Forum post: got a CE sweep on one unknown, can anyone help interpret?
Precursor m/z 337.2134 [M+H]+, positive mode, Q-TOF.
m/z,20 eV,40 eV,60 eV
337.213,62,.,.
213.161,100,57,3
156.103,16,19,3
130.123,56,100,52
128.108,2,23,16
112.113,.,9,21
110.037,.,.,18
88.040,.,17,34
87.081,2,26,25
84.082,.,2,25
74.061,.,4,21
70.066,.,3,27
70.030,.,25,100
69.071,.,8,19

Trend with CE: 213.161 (C11H21N2O2+) dominant early, 70.030 (C3H4NO+) dominant late.
fragments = 213.161 C11H21N2O2+, 156.103 C8H14NO2+, 130.123 C7H16NO+, 128.108 C7H14NO+, 112.113 C7H14N+, 110.037 C6H6O2+, 88.040 C3H6NO2+, 87.081 C5H11O+
formula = C18H28N2O4
smiles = CCC1(C)CN(C(=O)NCC(C)Oc2ccc(OC)cc2)CCO1
